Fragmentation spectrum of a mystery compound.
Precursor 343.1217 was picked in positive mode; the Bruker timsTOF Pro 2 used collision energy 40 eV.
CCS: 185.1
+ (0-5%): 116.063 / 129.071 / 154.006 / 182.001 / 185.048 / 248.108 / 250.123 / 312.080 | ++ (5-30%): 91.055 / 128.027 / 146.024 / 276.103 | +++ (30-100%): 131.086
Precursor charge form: [M+H]+. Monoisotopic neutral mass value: 342.1135. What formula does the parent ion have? C19H20ClN2O2+. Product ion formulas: 312.080 C18H15ClNO2+, 276.103 C18H14NO2+, 248.108 C17H14NO+, 146.024 C8H4NO2+, 131.086 C10H11+, 129.071 C10H9+, 128.027 C6H7ClN+, 91.055 C7H7+. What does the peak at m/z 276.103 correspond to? C18H14NO2+. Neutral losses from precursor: CH5N (methylamine) to 312.080. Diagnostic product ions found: 91.055 = benzyl/tropylium. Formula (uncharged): C19H19ClN2O2. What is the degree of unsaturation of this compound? 11. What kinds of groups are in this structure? amide; benzene ring; aryl chloride. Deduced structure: CNC(=O)c1ccc(Cl)c(NC(=O)C2CCCc3ccccc32)c1.
